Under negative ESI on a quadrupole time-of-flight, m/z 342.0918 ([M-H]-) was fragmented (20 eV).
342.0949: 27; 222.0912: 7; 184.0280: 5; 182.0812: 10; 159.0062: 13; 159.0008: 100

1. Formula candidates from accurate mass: C16H19ClFNO4 (+1.2 ppm), C15H19FNO5P (+1.7 ppm), C14H24ClF2NS2 (-4.7 ppm), C9H18FN5O6S (+8.4 ppm); 76 CHNOPSFCl formulas within 10 ppm
2. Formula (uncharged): C16H19ClFNO4
3. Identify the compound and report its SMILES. COc1cc(F)c(C(=O)NC2CC(O)C23CCOCC3)c(Cl)c1
